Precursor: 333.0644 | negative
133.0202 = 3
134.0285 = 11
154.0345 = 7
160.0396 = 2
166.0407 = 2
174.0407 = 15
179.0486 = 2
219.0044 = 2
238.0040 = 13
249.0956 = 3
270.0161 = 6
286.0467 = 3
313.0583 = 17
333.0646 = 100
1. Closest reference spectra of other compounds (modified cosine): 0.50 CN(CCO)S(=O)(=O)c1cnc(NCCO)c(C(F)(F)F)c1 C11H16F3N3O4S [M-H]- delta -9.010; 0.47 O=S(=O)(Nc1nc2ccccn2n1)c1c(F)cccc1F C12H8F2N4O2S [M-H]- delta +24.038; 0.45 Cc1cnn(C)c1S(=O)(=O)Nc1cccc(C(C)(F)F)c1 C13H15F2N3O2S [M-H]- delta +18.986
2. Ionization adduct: [M-H]-
3. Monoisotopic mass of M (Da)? 334.0711
4. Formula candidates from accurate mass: C12H13F3N4O2S (+1.6 ppm), C9H15ClN8O2S (-3.1 ppm), C12H19ClN4OS2 (+8.4 ppm), C9H17F3N4O2S2 (-8.5 ppm), C8H20Cl2N6O2S (-8.6 ppm); 101 CHNOPSFCl formulas within 10 ppm
5. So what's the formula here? C12H13F3N4O2S
6. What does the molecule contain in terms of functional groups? aniline nitrogen, sulfonamide, benzene ring, pyrazole, trifluoromethyl
7. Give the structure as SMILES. Cn1cc(CNc2ccc(S(N)(=O)=O)cc2C(F)(F)F)cn1
8. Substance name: 4-{[(1-methyl-1H-pyrazol-4-yl)methyl]amino}-3-(trifluoromethyl)benzene-1-sulfonamide
9. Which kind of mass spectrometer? Bruker timsTOF Pro 2
10. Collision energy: 20/40/60 eV combined
11. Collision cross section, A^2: 173.8
